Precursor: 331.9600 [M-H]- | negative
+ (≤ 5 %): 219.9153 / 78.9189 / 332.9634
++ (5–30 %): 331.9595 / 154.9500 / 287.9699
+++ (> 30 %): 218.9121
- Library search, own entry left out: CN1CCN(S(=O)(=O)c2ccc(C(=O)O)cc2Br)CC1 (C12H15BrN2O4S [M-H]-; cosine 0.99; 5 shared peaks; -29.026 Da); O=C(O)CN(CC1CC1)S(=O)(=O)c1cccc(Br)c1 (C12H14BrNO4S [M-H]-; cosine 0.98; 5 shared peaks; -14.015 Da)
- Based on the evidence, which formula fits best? C11H12BrNO4S
- Top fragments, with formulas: 287.9699 C10H11BrNO2S-, 218.9121 C6H4BrO2S-, 154.9500 C6H4Br-
- Which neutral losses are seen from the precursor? CO2 (carbon dioxide) to 287.9699
- Characteristic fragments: 78.9189 = bromide
- Canonical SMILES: O=C(O)c1ccc(S(=O)(=O)N2CCCC2)c(Br)c1
- Which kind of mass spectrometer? Bruker timsTOF Pro 2
- Collision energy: 20 eV
- CCS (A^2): 165.3
